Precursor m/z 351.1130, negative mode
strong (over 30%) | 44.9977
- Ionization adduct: [M+HCOO]-
- How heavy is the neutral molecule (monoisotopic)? 306.1150
- Formula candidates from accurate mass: C14H18N4O2S (-0.8 ppm), C14H24ClO3P (-1.2 ppm), C10H21ClF2N2O4 (-3.2 ppm), C9H18F4N4OS (+3.4 ppm), C16H19ClN2O2 (+4.2 ppm); 22 CHNOPSFCl formulas within 5 ppm
- Assigned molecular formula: C14H18N4O2S
- Best-matching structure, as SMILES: C(NC(=O)NCc1cccs1)c1nn(C)c2c1COCC2
- Instrument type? Orbitrap ID-X
- Which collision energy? 60% (normalized)
